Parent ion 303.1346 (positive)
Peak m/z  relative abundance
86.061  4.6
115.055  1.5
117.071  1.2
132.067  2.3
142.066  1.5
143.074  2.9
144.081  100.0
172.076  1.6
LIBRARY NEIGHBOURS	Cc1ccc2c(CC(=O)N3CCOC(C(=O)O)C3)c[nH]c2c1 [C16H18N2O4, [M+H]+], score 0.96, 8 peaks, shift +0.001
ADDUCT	[M+H]+
NEUTRAL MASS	302.1267
FORMULA	C16H18N2O4
PRECURSOR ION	C16H19N2O4+
SMILES	Cc1cccc2c(CC(=O)N3CCOC(C(=O)O)C3)c[nH]c12
INSTRUMENT	Bruker timsTOF Pro 2
COLLISION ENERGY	40 eV
CCS	170.1
